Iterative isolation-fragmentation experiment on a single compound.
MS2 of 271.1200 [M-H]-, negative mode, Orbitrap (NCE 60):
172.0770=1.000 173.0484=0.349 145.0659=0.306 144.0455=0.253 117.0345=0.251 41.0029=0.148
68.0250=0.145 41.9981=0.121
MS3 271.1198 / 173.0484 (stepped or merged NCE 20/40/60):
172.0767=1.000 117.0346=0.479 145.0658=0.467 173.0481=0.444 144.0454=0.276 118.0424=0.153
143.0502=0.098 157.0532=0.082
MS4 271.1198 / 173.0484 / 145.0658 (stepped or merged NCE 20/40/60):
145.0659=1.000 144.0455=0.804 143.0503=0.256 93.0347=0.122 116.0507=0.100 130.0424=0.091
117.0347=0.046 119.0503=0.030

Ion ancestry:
C14H15N4O2-, minus C4H8N3 gives C10H7NO2-
Formula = C14H16N4O2
Smiles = COc1ccc(C2CCN(C(=O)c3cn[nH]n3)C2)cc1
